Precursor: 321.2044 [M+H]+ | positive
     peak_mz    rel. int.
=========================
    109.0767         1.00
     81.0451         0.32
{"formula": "C15H24N6O2", "fragments": "109.0767 C6H9N2+; 81.0451 C4H5N2+", "smiles": "CCn1cc(CN2CC(OC)CC2c2n[nH]c(=O)n2CC)cn1", "instrument": "Bruker timsTOF Pro 2", "collision_energy": "40 eV"}
